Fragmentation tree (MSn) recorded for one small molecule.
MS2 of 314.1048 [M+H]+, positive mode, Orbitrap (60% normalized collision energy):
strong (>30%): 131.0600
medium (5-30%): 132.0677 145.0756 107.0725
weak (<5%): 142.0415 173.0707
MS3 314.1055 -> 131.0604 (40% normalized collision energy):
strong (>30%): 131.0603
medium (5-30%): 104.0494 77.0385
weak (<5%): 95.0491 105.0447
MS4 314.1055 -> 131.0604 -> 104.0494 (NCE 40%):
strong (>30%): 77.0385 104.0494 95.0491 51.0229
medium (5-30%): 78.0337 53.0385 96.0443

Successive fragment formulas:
C17H17ClN3O+ -(C9H10ClNO)-> C8H7N2+ -(CHN)-> C7H6N+
1. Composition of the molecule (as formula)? C17H16ClN3O
2. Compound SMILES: Cc1ccc(NC(=O)CCc2ccc3nc[nH]c3c2)cc1Cl
3. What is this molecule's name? 3-(1H-1,3-BENZODIAZOL-5-YL)-N-(3-CHLORO-4-METHYLPHENYL)PROPANAMIDE
